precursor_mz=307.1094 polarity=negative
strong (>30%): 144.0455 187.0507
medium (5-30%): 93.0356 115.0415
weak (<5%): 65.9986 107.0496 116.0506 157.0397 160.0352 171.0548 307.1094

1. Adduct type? [M-H]-
2. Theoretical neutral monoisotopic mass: 308.1161
3. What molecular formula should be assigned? C18H16N2O3
4. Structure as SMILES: O=C(NCCc1ccc(O)cc1)c1ccc(-c2cnco2)cc1
5. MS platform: Bruker timsTOF Pro 2
6. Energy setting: 40 eV
7. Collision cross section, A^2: 180.9
